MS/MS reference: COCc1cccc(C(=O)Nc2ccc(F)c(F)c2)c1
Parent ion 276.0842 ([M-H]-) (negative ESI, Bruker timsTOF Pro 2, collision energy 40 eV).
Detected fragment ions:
106.010 [5] "C6HFN-"
113.999 [2]
134.005 [14] "C7HFNO-"
154.011 [100] "C7H2F2NO-"
243.048 [3] "C14H7F2NO-"
244.058 [4] "C14H8F2NO-"
245.065 [44] "C14H9F2NO-"
276.085 [11] "C15H12F2NO2-"
Collision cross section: 171.7
